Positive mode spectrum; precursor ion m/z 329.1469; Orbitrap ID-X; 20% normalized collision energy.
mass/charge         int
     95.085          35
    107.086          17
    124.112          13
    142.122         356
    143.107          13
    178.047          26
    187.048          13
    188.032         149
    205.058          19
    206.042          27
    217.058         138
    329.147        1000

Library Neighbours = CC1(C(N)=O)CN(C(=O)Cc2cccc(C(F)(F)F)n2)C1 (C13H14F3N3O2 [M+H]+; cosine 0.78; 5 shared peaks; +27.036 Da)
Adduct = [M+H]+
Candidate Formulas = C16H19F3N2O2 (-0.7 ppm), C19H18F2N2O (+2.8 ppm), C8H22Cl2N10 (-3.0 ppm), C13H29ClN2OS2 (-4.1 ppm), C11H22F2N4O3S (+4.7 ppm); 26 CHNOPSFCl formulas within 5 ppm
Formula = C16H19F3N2O2
Precursor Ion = C16H20F3N2O2+
Smiles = c1cc(C(F)(F)F)cc(CC(=O)N2CC(C3CCOCC3)C2)n1
